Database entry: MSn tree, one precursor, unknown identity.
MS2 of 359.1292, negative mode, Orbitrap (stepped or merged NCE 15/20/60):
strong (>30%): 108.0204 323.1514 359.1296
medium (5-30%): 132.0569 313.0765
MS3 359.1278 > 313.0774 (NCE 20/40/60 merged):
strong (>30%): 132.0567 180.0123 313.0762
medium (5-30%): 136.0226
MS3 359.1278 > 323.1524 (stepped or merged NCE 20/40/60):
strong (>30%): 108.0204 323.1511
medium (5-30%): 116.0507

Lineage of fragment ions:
C18H20ClN4O2- -(CH6N2)-> C17H14ClN2O2-
C18H20ClN4O2- -(ClH)-> C18H19N4O2-
adduct	[M+Cl]-
formula	C18H20N4O2
smiles	C(C(=O)Nc1cnn(C2CCOCC2)c1)n1ccc2ccccc21
